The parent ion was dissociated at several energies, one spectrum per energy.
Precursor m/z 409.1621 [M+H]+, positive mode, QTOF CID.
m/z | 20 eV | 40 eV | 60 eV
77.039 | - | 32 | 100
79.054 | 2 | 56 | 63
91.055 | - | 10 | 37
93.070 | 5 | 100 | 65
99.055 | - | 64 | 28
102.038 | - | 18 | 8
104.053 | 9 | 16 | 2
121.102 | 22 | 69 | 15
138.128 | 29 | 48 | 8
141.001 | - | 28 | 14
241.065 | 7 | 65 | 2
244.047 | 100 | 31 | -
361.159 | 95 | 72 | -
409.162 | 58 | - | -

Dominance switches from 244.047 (C10H14NO2S2+) to 77.039 (C6H5+) across the collision energy range.
- Major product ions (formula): 361.159 C19H25N2O3S+; 244.047 C10H14NO2S2+; 141.001 C6H5O2S+; 138.128 C9H16N+; 121.102 C9H13+; 104.053 C4H10NS+; 102.038 C4H8NS+; 93.070 C7H9+
- Based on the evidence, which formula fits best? C20H28N2O3S2
- Elucidated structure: C1C2CC(CNC(=O)C(CCSC)NS(=O)(=O)c3ccccc3)C1C1CC21
- What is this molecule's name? 2-benzenesulfonamido-4-(methylsulfanyl)-N-({tricyclo[3.2.1.0,2,4]octan-6-yl}methyl)butanamide
